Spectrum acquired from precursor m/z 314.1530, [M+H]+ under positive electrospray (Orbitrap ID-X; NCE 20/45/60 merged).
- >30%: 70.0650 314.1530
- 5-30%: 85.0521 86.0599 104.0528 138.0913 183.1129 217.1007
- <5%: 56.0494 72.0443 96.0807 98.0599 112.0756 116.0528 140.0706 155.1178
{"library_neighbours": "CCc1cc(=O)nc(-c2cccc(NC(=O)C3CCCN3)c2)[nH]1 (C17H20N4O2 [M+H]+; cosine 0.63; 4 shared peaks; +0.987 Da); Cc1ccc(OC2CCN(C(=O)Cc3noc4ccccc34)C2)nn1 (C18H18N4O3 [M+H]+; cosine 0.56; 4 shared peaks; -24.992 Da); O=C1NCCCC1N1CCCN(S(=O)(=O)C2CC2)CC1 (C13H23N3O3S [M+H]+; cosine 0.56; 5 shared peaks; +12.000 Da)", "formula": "C14H23N3O3S", "fragments": "217.1007 C9H17N2O2S+, 183.1129 C9H15N2O2+, 70.0650 C4H8N+", "smiles": "O=C1NCCCC1N1CCOC(C(=O)N2CCSCC2)C1"}
